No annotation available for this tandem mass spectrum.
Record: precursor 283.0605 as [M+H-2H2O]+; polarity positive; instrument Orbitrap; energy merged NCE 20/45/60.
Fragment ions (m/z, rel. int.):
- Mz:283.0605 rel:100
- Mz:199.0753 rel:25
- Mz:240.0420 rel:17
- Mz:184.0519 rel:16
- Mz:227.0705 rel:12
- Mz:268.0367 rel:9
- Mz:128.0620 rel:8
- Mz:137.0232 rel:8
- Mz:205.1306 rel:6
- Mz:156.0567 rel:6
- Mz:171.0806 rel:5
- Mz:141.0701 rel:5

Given [M+H-2H2O]+, one obtains M = 283.0605 + 35.0139 = 318.0744 Da.
Got 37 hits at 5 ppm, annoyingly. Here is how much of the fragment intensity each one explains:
C8H16ClFN4O6 +0.4 ppm, 75%
C9H20ClN2O6P -1.3 ppm, 89%
C16H14O7 +1.3 ppm, 95%
C14H16F2O4S +1.9 ppm, 95%
Tied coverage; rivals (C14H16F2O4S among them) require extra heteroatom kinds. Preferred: C16H14O7, +1.3 ppm, RDBE 10.
Going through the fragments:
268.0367 C15H8O5+, loss of a methyl radical (CH3)
240.0420 C14H8O4+, loss of C2H3O
227.0705 C14H11O3+, loss of C2O2
199.0753 C13H11O2+, loss of C3O3
137.0232 C7H5O3+, loss of C9H6O2
On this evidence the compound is methyl 2-(2,6-dihydroxy-4-methylbenzoyl)-3,5-dihydroxybenzoate (C16H14O7), SMILES COC(=O)c1cc(O)cc(O)c1C(=O)c1c(O)cc(C)cc1O.
Compound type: Benzophenones
